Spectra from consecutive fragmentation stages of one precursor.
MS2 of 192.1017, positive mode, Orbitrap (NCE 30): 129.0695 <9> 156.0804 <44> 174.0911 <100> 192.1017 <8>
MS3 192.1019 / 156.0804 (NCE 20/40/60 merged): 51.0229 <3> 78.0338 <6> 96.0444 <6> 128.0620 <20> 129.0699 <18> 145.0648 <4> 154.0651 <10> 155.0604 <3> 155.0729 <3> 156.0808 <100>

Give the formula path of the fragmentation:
C11H14NO2+, minus H4O2 gives C11H10N+
1. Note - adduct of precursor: [M+H]+
2. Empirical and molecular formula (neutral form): C11H13NO2
3. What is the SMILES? O=C(O)c1ccccc1N1CCCC1
